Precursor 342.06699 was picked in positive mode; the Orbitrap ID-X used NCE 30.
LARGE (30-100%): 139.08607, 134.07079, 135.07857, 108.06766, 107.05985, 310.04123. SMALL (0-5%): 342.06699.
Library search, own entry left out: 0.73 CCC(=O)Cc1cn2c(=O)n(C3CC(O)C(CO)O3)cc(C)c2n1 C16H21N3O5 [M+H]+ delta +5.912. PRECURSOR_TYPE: [M+H]+. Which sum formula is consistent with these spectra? C14H16ClN3O3S. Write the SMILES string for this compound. COC1(c2nccn2C)CN(S(=O)(=O)c2cccc(Cl)c2)C1.
